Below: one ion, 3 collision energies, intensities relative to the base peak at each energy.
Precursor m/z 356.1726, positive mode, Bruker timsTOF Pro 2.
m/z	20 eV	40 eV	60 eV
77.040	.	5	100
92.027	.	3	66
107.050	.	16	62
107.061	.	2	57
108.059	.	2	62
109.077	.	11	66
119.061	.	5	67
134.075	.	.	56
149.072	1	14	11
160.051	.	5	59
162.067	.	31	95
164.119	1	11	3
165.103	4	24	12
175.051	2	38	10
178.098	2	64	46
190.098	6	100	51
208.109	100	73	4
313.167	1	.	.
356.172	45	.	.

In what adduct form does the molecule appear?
[M+H]+
Assigned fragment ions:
190.098 C10H12N3O+, 178.098 C9H12N3O+, 175.051 C9H7N2O2+, 165.103 C9H13N2O+, 164.119 C9H14N3+, 162.067 C8H8N3O+, 160.051 C8H6N3O+, 149.072 C8H9N2O+
What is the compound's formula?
C18H21N5O3
Connectivity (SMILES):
CCn1ccnc1C1OCCC1Nc1nc(-c2cccc(OC)c2)no1
